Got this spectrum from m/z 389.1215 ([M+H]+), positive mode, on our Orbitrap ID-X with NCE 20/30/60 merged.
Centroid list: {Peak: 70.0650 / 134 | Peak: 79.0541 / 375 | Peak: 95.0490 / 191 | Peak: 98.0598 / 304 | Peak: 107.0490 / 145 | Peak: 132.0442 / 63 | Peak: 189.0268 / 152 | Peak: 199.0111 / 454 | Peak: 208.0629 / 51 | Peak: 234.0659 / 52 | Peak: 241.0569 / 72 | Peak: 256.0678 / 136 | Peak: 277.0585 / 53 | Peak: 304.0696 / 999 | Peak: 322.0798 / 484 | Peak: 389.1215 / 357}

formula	C19H15F3N4O2
smiles	C1CCC(=O)N1Cc1cccc(NC(=O)c2cnc(C(F)(F)F)c(C#N)c2)c1
